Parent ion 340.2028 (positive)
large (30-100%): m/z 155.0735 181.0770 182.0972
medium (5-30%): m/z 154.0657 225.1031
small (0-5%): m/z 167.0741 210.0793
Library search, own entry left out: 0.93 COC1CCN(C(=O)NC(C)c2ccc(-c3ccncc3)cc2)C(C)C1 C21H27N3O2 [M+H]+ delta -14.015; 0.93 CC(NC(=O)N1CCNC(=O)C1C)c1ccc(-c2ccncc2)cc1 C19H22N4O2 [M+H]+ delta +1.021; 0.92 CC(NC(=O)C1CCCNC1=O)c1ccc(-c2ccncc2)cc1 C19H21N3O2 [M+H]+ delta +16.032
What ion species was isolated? [M+H]+
Anyone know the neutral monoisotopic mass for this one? 339.1947
Deduce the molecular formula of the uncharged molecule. C20H25N3O2
Proposed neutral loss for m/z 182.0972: C7H14N2O2
Structure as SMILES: c1cc(-c2ccc(C(C)NC(=O)N(C)CC3(CO)CC3)cc2)ccn1
Which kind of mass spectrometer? Bruker timsTOF Pro 2
Energy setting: 60 eV
Collision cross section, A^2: 193.0
